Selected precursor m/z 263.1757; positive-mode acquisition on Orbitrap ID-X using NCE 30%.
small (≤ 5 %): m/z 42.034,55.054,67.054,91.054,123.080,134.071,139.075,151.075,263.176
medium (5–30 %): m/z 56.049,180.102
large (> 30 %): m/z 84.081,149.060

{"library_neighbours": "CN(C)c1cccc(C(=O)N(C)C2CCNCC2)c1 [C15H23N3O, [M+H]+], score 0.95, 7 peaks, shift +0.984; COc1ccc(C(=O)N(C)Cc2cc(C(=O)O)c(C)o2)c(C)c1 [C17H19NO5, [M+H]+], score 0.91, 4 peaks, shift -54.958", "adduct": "[M+H]+", "candidate_formulas": "C15H22N2O2 (+1.1 ppm), C8H22N8S (-1.5 ppm), C12H23FN2O3 (-3.2 ppm), C10H23ClN6 (+4.4 ppm)", "formula": "C15H22N2O2", "smiles": "COc1cc(C(=O)N(C)C2CCNCC2)ccc1C"}
